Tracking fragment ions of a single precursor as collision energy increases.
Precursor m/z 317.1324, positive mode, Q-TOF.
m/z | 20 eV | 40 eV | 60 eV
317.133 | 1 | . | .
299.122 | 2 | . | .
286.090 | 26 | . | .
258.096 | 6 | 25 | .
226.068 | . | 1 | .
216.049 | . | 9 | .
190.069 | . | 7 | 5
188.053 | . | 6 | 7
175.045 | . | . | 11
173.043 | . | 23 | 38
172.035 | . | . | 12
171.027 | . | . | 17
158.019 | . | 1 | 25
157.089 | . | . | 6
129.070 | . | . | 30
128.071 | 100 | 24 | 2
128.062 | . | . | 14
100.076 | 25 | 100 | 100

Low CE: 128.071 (C6H10NO2+) most intense. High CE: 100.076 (C5H10NO+) most intense.
Adduct: [M+H]+
Fragments: 286.090 C16H16NO2S+; 258.096 C15H16NOS+; 175.045 C10H9NS+; 173.043 C11H9S+; 172.035 C11H8S+; 171.027 C11H7S+; 158.019 C10H6S+; 128.071 C6H10NO2+
Formula: C17H20N2O2S
Smiles: CNC(=O)CCCC(=O)Nc1cccc(-c2sccc2C)c1
Name: N-methyl-N'-[3-(3-methylthiophen-2-yl)phenyl]pentanediamide
